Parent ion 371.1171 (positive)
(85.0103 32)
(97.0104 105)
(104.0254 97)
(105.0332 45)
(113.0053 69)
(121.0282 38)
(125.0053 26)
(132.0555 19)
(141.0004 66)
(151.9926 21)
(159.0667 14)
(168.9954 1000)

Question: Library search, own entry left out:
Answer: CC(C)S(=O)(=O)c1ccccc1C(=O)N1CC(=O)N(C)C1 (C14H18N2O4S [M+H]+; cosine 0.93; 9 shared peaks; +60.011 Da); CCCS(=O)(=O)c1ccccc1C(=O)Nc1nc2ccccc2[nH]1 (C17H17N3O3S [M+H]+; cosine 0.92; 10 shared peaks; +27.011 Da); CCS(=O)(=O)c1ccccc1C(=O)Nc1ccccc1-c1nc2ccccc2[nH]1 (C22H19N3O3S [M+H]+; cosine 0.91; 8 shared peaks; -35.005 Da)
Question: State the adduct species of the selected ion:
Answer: [M+H]+
Question: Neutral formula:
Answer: C18H18N4O3S
Question: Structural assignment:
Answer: CC(C)S(=O)(=O)c1ccccc1C(=O)Nc1cccc(-c2ncn[nH]2)c1
Question: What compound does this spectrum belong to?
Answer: 2-(propane-2-sulfonyl)-N-[3-(4H-1,2,4-triazol-3-yl)phenyl]benzamide
Question: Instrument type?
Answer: Orbitrap ID-X
Question: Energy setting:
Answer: 60% (normalized)
